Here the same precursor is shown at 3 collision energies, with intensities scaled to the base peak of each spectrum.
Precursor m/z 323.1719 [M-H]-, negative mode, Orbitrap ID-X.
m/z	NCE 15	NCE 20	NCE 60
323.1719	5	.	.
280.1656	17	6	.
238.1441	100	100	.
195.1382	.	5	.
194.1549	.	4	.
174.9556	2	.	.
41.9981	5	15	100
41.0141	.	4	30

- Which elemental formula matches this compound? C15H24N4O4
- Report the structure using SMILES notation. NC(=O)c1noc(C(CCCC2CCCCC2)CC(=O)NO)n1
